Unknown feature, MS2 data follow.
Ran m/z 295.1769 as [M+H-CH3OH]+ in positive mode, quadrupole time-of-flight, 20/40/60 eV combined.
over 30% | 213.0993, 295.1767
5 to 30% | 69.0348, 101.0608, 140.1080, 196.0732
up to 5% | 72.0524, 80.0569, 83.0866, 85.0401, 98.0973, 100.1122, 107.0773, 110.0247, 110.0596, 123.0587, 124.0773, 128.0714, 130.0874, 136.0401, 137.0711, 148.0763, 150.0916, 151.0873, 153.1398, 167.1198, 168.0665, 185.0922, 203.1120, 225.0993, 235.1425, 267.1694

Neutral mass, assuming [M+H-CH3OH]+: 295.1769 + 31.0189 = 326.1958 Da.
Note: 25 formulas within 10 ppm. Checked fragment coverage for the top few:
C15H26N4O4 +1.3 ppm, 96%
C13H31N2O5P -3.7 ppm, 85%
C10H27ClN8O2 +3.9 ppm, 89%
C9H27N8O3P +4.5 ppm, 93%
Rather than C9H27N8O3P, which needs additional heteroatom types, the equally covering C15H26N4O4 is selected (+1.3 ppm, RDBE 5).
Working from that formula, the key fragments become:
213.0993 C8H13N4O3+, loss of C6H10
196.0732 C8H10N3O3+, loss of C6H13N
140.1080 C8H14NO+, loss of C6H9N3O2
101.0608 C5H9O2+, loss of C9H14N4O
69.0348 C4H5O+, loss of C10H18N4O2
Observed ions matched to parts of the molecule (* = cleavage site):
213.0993 *NC(=O)c1cn(C2COCC2OC)nn1
196.0732 *C(=O)c1cn(C2COCC2OC)nn1
101.0608 *C1COCC1OC
69.0348 *C1COCC1*
Pretty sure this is CCC(CC)(CNC(=O)c1cn(C2COCC2OC)nn1)OC - formula checks out as C15H26N4O4.
